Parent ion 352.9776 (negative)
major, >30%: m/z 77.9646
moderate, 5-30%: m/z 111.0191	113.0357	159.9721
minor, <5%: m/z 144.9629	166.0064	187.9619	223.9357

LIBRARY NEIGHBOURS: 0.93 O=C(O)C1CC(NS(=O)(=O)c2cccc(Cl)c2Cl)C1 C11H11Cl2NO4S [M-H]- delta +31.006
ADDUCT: [M-H]-
FORMULA: C11H12Cl2N2O5S
SMILES: COC(=O)CNC(=O)CNS(=O)(=O)c1cccc(Cl)c1Cl
INSTRUMENT: Bruker timsTOF Pro 2
COLLISION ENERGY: 60 eV
CCS: 181.3
